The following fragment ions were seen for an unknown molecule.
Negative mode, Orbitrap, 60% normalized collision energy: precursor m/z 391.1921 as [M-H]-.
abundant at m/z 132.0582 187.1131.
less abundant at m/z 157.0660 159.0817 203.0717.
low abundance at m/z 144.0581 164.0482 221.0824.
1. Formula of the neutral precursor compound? C25H28O4
2. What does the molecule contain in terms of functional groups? ketone; phenol; benzene ring; prenyl
3. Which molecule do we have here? Glabrol
4. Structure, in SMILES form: CC(C)=CCc1cc(C2CC(=O)c3ccc(O)c(CC=C(C)C)c3O2)ccc1O
5. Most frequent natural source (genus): Glycyrrhiza
